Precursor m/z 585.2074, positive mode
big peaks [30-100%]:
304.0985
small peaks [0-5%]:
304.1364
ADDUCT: [2M+Na]+
NEUTRAL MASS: 281.1086
FORMULA: C14H19NO3S
PRECURSOR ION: C28H38N2NaO6S2+
FRAGMENTS: 304.0985 C14H19NNaO3S+
INSTRUMENT: Bruker timsTOF Pro 2
COLLISION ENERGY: 40 eV
CCS: 221.8
